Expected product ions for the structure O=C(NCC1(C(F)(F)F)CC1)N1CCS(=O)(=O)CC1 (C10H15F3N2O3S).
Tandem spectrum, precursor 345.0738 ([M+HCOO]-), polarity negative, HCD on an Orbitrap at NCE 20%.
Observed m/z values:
WEAK, below 5%	63.9623 [O2S-]	207.0751 [C8H10F3N2O-]	235.1064 [C10H14F3N2O-]
MEDIUM, 5-30%	44.9979
STRONG, above 30% of base peak	134.0279 [C4H8NO2S-]	299.0684 [C10H14F3N2O3S-]
